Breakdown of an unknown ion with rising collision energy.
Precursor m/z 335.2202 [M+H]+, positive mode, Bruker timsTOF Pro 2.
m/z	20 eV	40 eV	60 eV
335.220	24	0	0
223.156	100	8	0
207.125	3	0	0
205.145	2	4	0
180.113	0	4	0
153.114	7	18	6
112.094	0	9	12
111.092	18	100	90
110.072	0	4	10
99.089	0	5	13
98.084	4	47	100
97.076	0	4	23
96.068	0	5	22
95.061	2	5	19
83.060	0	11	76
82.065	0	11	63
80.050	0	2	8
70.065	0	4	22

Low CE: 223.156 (C11H19N4O+) most intense. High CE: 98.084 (C5H10N2+) most intense.
fragments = 223.156 C11H19N4O+, 153.114 C7H13N4+, 111.092 C6H11N2+, 110.072 C5H8N3+, 98.084 C5H10N2+, 97.076 C5H9N2+, 96.068 C5H8N2+, 95.061 C5H7N2+
formula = C16H26N6O2
smiles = CCCc1nc(CN2CCN(Cc3noc(CCC)n3)CC2)no1
